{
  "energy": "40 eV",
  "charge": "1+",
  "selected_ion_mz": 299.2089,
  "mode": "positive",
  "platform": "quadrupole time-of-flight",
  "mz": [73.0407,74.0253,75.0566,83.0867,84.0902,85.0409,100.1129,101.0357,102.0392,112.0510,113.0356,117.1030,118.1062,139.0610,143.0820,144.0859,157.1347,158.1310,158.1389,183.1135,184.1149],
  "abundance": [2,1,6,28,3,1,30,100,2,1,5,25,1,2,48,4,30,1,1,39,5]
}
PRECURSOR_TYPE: [M+H]+. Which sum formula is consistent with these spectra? C14H26N4O3. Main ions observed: 183.1135 C9H15N2O2+, 157.1347 C8H17N2O+, 143.0820 C6H11N2O2+, 117.1030 C5H13N2O+, 101.0357 C3H5N2O2+, 100.1129 C6H14N+, 83.0867 C6H11+, 75.0566 C2H7N2O+. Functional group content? amide, urea. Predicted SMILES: CC(C)NC(=O)CNC(=O)NCC(=O)NC1CCCCC1.
